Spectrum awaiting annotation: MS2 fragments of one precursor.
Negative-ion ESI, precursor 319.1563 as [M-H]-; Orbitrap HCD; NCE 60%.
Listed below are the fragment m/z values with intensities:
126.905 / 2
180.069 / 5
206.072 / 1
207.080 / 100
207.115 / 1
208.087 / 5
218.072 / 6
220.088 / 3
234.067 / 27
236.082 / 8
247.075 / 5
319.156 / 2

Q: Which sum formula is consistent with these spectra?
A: C19H20N4O
Q: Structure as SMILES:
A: CN1CCCC1C(=O)Nc1ccc(-c2nc3ccccc3[nH]2)cc1
